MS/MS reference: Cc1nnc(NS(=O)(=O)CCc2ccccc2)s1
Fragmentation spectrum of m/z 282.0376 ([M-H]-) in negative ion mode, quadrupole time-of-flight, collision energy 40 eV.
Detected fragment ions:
strong (>30%): 209.0390 114.0137 [C3H4N3S-] 103.9686 104.9770
medium (5-30%): 113.0050
weak (<5%): 72.9857
